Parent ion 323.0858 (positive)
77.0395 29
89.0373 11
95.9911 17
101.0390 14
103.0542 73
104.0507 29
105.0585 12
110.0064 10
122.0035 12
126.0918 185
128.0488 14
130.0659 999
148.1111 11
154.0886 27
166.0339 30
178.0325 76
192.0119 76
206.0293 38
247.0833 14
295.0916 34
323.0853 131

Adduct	[M+H-CH3OH]+
Neutral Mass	354.1038
Candidate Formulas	C16H19FN2O4S (-0.6 ppm), C12H18N8OS2 (+0.7 ppm), C19H18N2O3S (+2.6 ppm), C15H17F2N4O2P (-2.8 ppm), C16H17ClF2N4O (-3.3 ppm); 107 CHNOPSFCl formulas within 10 ppm
Formula	C19H18N2O3S
Precursor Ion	C18H15N2O2S+
Fragments	295.0916 C17H15N2OS+; 206.0293 C10H8NO2S+; 192.0119 C9H6NO2S+; 178.0325 C9H8NOS+; 130.0659 C9H8N+
Neutral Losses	CO (carbon monoxide) to 295.0916
Groups	ester, amide, methoxy, benzene ring, indole, thiophene
Smiles	COC(=O)c1c(NC(=O)Cc2c[nH]c3ccccc23)sc2c1CCC2
Name	methyl 2-[2-(1H-indol-3-yl)acetamido]-4H,5H,6H-cyclopenta[b]thiophene-3-carboxylate
Instrument	Bruker timsTOF Pro 2
Collision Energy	stepped 20/40/60 eV
Ccs	174.7
